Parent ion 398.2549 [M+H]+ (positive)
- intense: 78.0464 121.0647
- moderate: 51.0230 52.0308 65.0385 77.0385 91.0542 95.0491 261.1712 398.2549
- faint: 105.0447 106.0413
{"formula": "C22H31N5O2", "precursor_ion": "C22H32N5O2+", "name": "3-{1-[6-(ETHYLAMINO)PYRIMIDIN-4-YL]PIPERIDIN-4-YL}-N-[(4-METHOXYPHENYL)METHYL]PROPANAMIDE", "smiles": "CCNc1cc(N2CCC(CCC(=O)NCc3ccc(OC)cc3)CC2)ncn1", "instrument": "Orbitrap ID-X, MSn scans merged into one pseudo-MS2", "collision_energy": "stepped or merged NCE 20/40/45/60"}
